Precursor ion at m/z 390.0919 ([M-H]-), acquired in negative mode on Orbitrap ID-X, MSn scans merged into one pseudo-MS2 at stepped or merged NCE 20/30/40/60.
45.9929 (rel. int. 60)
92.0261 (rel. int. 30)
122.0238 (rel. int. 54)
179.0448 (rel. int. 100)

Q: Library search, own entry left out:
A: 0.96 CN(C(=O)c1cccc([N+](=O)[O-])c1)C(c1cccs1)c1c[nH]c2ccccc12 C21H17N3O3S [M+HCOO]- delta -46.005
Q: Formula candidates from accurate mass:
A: C21H17N3O3S (+0.3 ppm), C20H19ClFNO4 (+1.3 ppm), C16H24Cl2N3O2P (+2.2 ppm), C12H23ClFN3O6S (+3.0 ppm), C16H17F4N3O2S (+3.6 ppm); 77 CHNOPSFCl formulas within 5 ppm
Q: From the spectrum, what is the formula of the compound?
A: C21H17N3O3S
Q: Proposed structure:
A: CN(C(=O)c1ccccc1[N+](=O)[O-])C(c1cccs1)c1c[nH]c2ccccc12
